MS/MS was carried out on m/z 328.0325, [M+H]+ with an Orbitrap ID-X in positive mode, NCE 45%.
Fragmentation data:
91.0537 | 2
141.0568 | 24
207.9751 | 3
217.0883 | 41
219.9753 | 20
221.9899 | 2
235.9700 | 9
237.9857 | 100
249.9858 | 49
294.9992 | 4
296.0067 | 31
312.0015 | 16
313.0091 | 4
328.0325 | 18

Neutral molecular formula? C17H14BrNO. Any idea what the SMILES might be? COc1nc2cc(Br)ccc2cc1Cc1ccccc1.
